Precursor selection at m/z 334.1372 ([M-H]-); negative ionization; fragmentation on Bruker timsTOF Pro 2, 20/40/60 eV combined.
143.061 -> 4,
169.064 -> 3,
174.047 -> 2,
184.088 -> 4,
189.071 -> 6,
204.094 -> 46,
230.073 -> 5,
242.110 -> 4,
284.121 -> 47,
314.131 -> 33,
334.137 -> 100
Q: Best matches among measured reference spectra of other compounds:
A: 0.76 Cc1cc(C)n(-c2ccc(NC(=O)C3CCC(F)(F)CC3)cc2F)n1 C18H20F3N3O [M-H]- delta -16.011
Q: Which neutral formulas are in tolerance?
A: C17H19F2N3O2 (-0.2 ppm), C12H25N5O2S2 (-1.5 ppm), C14H23ClF5N (+1.7 ppm), C13H26N3O3PS (+3.7 ppm); 44 CHNOPSFCl formulas within 10 ppm
Q: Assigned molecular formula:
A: C17H19F2N3O2
Q: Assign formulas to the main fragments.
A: 314.131 C17H17FN3O2-; 284.121 C16H15FN3O-; 242.110 C14H13FN3-; 230.073 C12H9FN3O-; 204.094 C11H11FN3-
Q: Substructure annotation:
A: amide, benzene ring, pyrazole, aryl fluoride
Q: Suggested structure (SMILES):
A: Cc1cc(C)n(-c2ccc(NC(=O)C3(F)CCOCC3)cc2F)n1
